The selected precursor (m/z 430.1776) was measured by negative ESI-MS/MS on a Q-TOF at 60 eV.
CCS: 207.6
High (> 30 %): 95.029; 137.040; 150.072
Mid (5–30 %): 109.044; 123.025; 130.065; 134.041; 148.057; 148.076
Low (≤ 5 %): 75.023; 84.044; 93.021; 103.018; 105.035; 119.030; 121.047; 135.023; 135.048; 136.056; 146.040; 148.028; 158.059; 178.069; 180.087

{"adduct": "[M+HCOO]-", "formula": "C21H24FN3O3", "groups": "urea, benzene ring, pyridine, morpholine, aryl fluoride", "smiles": "O=C(NCc1ccnc(OCC2CC2)c1)N1CCOC(c2cccc(F)c2)C1"}
